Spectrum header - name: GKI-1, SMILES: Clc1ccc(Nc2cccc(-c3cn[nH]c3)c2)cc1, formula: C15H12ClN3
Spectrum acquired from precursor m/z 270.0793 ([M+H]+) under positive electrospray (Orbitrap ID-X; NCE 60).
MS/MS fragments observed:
126.010 (999, C6H5ClN+), 234.103 (972, C15H12N3+), 117.057 (912), 98.999 (830), 167.073 (506, C12H9N+), 235.111 (499, C15H13N3+), 115.054 (473), 207.092 (446), 131.060 (326), 206.097 (315), 208.100 (312), 144.068 (273, C9H8N2+), 143.060 (151, C9H7N2+), 180.081 (141)
